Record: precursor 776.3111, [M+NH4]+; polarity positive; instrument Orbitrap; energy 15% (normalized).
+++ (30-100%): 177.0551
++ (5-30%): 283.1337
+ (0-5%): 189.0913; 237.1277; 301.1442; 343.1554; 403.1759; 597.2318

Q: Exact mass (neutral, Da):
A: 758.2786
Q: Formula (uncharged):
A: C38H46O16
Q: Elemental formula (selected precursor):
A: C38H50NO16+
Q: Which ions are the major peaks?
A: 301.1442 C18H21O4+; 283.1337 C18H19O3+; 177.0551 C10H9O3+
Q: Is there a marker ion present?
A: 177.0551 = feruloyl acylium
Q: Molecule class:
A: Carbohydrates and carbohydrate conjugates
Q: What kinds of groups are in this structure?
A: ester; lactone; alcohol; methoxy; glycoside; benzene ring; furan
Q: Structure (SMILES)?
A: COc1cc(C=CC(=O)OC2CC(OC(C)=O)C(OC(C)=O)C3C2CCC2C(=O)OC(c4ccoc4)CC23C)ccc1OC1OC(CO)C(O)C(O)C1O
